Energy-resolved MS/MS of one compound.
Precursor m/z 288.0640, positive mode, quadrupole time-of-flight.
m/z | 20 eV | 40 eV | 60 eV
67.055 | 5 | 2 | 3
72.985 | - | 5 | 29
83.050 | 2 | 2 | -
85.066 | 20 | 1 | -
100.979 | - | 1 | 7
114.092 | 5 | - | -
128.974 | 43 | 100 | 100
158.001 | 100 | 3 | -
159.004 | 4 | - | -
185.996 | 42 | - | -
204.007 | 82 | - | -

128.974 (C5H2ClO2+) becomes the base peak at high energy, while 158.001 (C6H5ClNO2+) holds that role at low energy.
Ion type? [M+H]+. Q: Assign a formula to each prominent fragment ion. 204.007 C7H7ClNO4+, 185.996 C7H5ClNO3+, 158.001 C6H5ClNO2+, 128.974 C5H2ClO2+, 85.066 C5H9O+, 72.985 C3H2Cl+. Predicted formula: C12H14ClNO5. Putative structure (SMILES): O=C(O)CN(C(=O)c1ccc(Cl)o1)C1CCOCC1.
